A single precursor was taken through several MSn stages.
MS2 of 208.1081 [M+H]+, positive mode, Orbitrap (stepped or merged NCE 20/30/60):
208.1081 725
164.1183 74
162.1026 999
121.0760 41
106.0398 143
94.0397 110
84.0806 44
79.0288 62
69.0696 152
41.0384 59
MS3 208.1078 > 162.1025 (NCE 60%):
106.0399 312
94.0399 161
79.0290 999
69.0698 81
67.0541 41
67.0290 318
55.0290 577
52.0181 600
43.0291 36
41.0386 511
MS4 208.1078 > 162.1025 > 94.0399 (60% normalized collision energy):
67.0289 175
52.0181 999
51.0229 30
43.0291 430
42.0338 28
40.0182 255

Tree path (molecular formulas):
C10H14N3O2+ -(CH2O2)-> C9H12N3+ -(C5H8)-> C4H4N3+
Question: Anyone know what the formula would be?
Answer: C10H13N3O2
Question: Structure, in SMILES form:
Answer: O=C(O)c1ccnc(N2CCCCC2)n1
Question: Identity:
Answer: 2-(piperidin-1-yl)pyrimidine-4-carboxylic acid
